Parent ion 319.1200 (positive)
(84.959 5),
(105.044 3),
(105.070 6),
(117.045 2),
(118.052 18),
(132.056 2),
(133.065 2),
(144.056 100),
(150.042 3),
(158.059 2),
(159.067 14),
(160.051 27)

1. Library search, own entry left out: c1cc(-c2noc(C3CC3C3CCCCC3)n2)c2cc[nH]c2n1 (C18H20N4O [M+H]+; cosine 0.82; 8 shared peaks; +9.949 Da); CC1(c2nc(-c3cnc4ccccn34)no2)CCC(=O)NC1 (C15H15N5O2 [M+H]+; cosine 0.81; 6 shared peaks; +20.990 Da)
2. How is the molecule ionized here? [M+H]+
3. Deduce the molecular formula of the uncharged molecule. C18H14N4O2
4. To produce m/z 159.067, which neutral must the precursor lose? C10H8O2
5. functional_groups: benzene ring, imidazole
6. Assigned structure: c1cc2nc[nH]c2cc1-c1noc(C2CCOc3ccccc32)n1
7. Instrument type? Orbitrap ID-X
8. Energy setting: NCE 60%
